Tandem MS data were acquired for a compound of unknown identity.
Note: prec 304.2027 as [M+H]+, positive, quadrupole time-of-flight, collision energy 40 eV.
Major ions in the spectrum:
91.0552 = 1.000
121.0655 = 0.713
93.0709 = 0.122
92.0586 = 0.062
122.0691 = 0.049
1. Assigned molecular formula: C17H25N3O2
2. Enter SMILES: CC(C)(C)c1nc(C(C)(C)NCc2ccccc2OC)no1
